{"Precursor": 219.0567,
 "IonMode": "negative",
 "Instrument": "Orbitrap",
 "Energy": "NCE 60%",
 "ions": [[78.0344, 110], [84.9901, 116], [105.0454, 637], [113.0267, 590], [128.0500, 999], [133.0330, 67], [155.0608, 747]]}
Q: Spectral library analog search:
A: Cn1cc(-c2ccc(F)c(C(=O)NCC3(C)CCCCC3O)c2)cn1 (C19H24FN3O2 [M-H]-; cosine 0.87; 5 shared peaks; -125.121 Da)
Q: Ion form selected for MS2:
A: [M-H]-
Q: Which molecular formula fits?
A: C11H9FN2O2
Q: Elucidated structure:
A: Cn1cc(-c2ccc(F)c(C(=O)O)c2)cn1
Q: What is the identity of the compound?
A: 2-fluoro-5-(1-methyl-1H-pyrazol-4-yl)benzoic acid
